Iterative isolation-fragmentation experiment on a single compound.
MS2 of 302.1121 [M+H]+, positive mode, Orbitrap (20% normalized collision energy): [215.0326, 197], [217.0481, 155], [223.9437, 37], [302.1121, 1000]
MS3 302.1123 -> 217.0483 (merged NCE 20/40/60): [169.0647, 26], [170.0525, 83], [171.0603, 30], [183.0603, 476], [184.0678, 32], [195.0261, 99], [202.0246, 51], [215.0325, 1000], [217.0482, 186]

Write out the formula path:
C16H17FN3S+ -(C3H7N3)-> C13H10FS+
{"formula": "C16H16FN3S", "smiles": "Fc1ccc(Sc2ccccc2CNC2=NCCN2)cc1"}
